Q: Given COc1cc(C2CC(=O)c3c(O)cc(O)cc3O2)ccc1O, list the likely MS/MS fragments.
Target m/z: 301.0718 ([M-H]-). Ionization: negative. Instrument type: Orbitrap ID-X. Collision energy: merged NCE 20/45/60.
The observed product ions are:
Mz 63.024 Int 9 "C5H3-";
Mz 65.003 Int 16;
Mz 80.027 Int 3 "C5H4O-";
Mz 83.014 Int 8;
Mz 107.014 Int 15 "C6H3O2-";
Mz 108.022 Int 16 "C6H4O2-";
Mz 134.037 Int 31 "C8H6O2-";
Mz 136.016 Int 9 "C7H4O3-";
Mz 149.061 Int 13 "C9H9O2-";
Mz 151.004 Int 24 "C7H3O4-";
Mz 164.011 Int 15 "C8H4O4-";
Mz 301.070 Int 100 "C16H13O6-"
